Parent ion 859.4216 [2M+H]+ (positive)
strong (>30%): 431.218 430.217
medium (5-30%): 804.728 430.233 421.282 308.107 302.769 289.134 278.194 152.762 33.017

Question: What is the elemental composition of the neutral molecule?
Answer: C23H31N3O3S
Question: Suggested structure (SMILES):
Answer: Cc1cccc(NS(=O)(=O)c2cccc(C(=O)NC3CC(C)(C)NC(C)(C)C3)c2)c1
Question: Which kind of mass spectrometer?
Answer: Bruker timsTOF Pro 2
Question: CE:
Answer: 40 eV
Question: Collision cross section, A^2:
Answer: 297.6
